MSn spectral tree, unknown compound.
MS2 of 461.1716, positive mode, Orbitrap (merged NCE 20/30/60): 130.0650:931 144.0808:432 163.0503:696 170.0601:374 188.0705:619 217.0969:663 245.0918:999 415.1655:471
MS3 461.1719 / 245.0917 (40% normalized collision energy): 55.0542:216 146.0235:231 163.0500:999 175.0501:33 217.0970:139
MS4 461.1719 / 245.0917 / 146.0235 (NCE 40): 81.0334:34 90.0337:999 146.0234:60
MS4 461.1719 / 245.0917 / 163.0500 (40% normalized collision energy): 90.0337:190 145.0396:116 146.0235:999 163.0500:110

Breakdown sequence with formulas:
C26H25N2O6+, minus C13H12O3 gives C13H13N2O3+
Adduct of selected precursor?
[M+H]+
Which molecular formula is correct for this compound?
C26H24N2O6
Suggested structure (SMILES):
O=C(COc1ccc2c3c(c(=O)oc2c1)CCCC3)NC(Cc1c[nH]c2ccccc12)C(=O)O
